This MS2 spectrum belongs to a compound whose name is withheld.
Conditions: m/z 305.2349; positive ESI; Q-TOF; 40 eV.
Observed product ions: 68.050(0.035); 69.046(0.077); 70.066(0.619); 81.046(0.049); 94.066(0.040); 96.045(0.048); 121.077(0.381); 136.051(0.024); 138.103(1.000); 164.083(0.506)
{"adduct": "[M+H]+", "neutral_mass": "304.2263", "fragments": "164.083 C8H10N3O+; 138.103 C7H12N3+; 70.066 C4H8N+", "diagnostic_ions": "70.066 = pyrrolinium (proline/pyrrolidine immonium)", "formula": "C17H28N4O", "smiles": "CC1CCC(C)(CNC(=O)N2CCC(n3cccn3)C2)CC1"}
